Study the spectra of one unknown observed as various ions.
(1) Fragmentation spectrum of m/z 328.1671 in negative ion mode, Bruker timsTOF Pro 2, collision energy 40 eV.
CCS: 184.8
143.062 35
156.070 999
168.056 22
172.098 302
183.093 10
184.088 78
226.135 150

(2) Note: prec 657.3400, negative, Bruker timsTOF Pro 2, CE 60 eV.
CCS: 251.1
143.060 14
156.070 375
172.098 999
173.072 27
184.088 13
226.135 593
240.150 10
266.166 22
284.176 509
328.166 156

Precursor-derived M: 329.1744 from 328.1671 as [M-H]-, 329.1736 from 657.3400 as [2M-H]-.
Elemental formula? C18H23N3O3. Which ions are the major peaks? from the [2M-H]- precursor, 328.166 C18H22N3O3-, 284.176 C17H22N3O-, 226.135 C14H16N3-, 172.098 C8H14NO3-, 156.070 C10H8N2-. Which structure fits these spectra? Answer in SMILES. CC1(C)CN(Cc2cc(-c3ccccc3)n[nH]2)CC(CC(=O)O)O1. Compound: 2-{6,6-dimethyl-4-[(3-phenyl-1H-pyrazol-5-yl)methyl]morpholin-2-yl}acetic acid.
